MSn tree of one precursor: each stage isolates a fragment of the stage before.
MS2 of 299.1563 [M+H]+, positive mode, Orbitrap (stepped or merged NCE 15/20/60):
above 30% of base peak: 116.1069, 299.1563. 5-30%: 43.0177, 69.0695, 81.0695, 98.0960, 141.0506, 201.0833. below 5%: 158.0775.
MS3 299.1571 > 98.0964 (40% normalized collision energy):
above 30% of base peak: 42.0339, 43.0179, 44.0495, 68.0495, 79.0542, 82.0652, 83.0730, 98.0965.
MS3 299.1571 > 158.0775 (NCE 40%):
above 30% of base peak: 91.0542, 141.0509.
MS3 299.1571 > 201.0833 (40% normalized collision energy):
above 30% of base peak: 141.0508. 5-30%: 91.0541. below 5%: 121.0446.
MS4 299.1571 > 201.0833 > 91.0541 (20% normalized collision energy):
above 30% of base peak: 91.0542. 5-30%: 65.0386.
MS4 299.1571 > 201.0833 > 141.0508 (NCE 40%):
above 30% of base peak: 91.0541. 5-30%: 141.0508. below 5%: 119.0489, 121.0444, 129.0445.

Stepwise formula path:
C15H21F2N2O2+ -(C9H9F2NO2)-> C6H12N+
C15H21F2N2O2+ -(C7H11NO2)-> C8H10F2N+
C15H21F2N2O2+ -(C6H10O)-> C9H11F2N2O+ -(C2H4F2N2O)-> C7H7+
C15H21F2N2O2+ -(C6H10O)-> C9H11F2N2O+ -(CH4N2O)-> C8H7F2+
Formula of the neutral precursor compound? C15H20F2N2O2. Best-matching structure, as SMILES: CC1(C)OCCC1NC(=O)NCc1ccc(C(F)F)cc1.
